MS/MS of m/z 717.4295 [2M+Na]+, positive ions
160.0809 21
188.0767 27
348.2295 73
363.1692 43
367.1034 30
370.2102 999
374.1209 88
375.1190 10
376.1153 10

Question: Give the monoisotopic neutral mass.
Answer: 347.2209
Question: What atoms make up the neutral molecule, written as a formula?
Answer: C19H29N3O3
Question: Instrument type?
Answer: Bruker timsTOF Pro 2
Question: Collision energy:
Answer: 20/40/60 eV combined
Question: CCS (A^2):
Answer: 265.3
